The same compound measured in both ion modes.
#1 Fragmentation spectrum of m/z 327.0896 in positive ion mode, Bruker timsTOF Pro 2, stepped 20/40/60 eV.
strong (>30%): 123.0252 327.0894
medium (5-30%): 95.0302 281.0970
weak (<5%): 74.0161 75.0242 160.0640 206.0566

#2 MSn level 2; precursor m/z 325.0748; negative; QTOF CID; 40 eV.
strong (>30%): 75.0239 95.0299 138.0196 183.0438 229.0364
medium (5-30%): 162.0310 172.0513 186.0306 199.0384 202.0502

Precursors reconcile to 326.0823 from 327.0896 as [M+H]+; 326.0821 from 325.0748 as [M-H]-.
MolecularFormula: C16H11FN4O3. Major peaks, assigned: from the [M+H]+ precursor, 281.0970 C16H12FN3O+; 123.0252 C7H4FO+; 95.0302 C6H4F+. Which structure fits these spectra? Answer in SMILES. O=C(Nc1ccnn1-c1ccc([N+](=O)[O-])cc1)c1ccccc1F.
